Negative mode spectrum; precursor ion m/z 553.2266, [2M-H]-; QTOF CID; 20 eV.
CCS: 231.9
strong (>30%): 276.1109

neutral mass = 277.1175
formula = C12H15N5O3
